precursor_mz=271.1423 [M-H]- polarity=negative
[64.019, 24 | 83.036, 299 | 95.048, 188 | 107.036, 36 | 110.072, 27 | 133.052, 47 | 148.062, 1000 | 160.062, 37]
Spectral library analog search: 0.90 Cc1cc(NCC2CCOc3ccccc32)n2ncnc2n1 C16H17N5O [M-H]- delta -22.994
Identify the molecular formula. C12H16N8
What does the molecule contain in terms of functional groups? pyrimidine
Best-matching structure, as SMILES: Cc1cc(NCCc2nnc(C)n2C)n2ncnc2n1
Instrument: Orbitrap ID-X
CE: NCE 45%
